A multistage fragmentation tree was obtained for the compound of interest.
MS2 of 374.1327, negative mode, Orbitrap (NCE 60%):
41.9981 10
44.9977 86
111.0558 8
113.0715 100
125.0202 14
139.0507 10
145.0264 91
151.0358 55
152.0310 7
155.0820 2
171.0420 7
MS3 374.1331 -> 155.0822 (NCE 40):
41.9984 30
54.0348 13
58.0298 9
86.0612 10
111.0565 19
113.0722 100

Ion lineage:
C16H19F3N3O4- -(C9H8F3NO2)-> C7H11N2O2-
So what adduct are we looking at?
[M+HCOO]-
Elemental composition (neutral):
C15H18F3N3O2
2D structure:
NC(CC(=O)NCC(=O)NC1CC1)Cc1cc(F)c(F)cc1F
